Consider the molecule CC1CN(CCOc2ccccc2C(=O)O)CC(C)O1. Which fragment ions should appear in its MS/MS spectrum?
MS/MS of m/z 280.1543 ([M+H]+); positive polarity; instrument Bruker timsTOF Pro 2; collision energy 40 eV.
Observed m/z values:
peak_list = [
    (70.0662,4.8,"C4H8N+"),
    (82.0661,5.2,"C5H8N+"),
    (84.0814,51.3,"C5H10N+"),
    (85.0888,8.4,"C5H11N+"),
    (86.0967,2.6,"C5H12N+"),
    (94.0659,3.7,"C6H8N+"),
    (96.0813,13.6,"C6H10N+"),
    (98.0970,17.0,"C6H12N+"),
    (100.0765,10.7,"C5H10NO+"),
    (112.0763,2.5,"C6H10NO+"),
    (113.0837,2.5,"C6H11NO+"),
    (114.0919,10.4,"C6H12NO+"),
    (114.1280,2.4,"C7H16N+"),
    (121.0292,19.5,"C7H5O2+"),
    (124.1131,12.7,"C8H14N+"),
    (126.0922,3.9,"C7H12NO+"),
    (127.1000,3.3,"C7H13NO+"),
    (140.1077,3.7,"C8H14NO+"),
    (142.1238,100.0,"C8H16NO+"),
    (146.0613,3.1,"C9H8NO+")
]
